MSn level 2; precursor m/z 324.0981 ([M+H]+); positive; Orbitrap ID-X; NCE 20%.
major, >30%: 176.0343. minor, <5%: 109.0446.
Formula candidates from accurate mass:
C9H15ClFN7O3 (-0.2 ppm), C17H13N3O4 (+0.7 ppm), C9H14F5N3O4 (+1.2 ppm), C20H12F3N (-4.2 ppm); 30 CHNOPSFCl formulas within 5 ppm
Write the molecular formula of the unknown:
C17H13N3O4
Composition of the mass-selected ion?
C17H14N3O4+
Candidate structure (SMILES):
COc1cccc(-c2noc(-c3cccc4c3oc(=O)n4C)n2)c1
What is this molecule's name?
7-[3-(3-methoxyphenyl)-1,2,4-oxadiazol-5-yl]-3-methyl-2,3-dihydro-1,3-benzoxazol-2-one
